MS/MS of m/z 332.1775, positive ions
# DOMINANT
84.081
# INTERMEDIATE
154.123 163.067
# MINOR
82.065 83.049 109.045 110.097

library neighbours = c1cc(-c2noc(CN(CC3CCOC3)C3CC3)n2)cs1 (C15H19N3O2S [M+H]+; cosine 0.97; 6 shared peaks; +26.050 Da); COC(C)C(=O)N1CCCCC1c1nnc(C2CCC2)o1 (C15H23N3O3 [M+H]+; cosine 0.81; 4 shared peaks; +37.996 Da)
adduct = [M+H]+
neutral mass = 331.1696
formula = C18H22FN3O2
fragments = 163.067 C9H8FN2+, 154.123 C9H16NO+, 84.081 C5H10N+
smiles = N(Cc1nc(-c2ccc(C)c(F)c2)no1)(CC1CCOC1)C1CC1
instrument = Bruker timsTOF Pro 2
collision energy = 40 eV
ccs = 181.3
